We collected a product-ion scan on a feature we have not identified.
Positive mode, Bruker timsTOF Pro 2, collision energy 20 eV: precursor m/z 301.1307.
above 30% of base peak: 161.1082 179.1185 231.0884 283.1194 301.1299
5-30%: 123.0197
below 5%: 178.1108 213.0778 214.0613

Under [M+H]+, neutral M equals 301.1307 - 1.0073 = 300.1234 Da.
37 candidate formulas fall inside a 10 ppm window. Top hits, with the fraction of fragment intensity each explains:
C13H21N2O4P -1.6 ppm, 99%
C15H16N4O3 +3.9 ppm, 100%
C10H17ClN8O +6.8 ppm, 100%
C9H17N8O2P +7.4 ppm, 100%
Tie-break: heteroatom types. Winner C15H16N4O3 (+3.9 ppm, RDBE 10); runner-up C10H17ClN8O needs more element kinds.
Explained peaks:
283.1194 C15H15N4O2+, loss of water (H2O)
231.0884 C11H11N4O2+, loss of C4H6O
213.0778 C11H9N4O+, loss of C4H8O2
179.1185 C10H15N2O+, loss of C5H2N2O2
178.1108 C10H14N2O+, loss of C5H3N2O2
161.1082 C10H13N2+, loss of C5H4N2O3
123.0197 C5H3N2O2+, loss of C10H14N2O
Fragments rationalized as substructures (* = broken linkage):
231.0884 *Nc1ccc(NC(=O)c2ccc(=O)[nH]n2)cc1
179.1185 *Nc1ccc(NC(=O)C(C)C)cc1
178.1108 *Nc1ccc(NC(=O)C(C)C)cc1
123.0197 *C(=O)c1ccc(=O)[nH]n1
Best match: CC(C)C(=O)Nc1ccc(NC(=O)c2ccc(=O)[nH]n2)cc1 [C15H16N4O3]
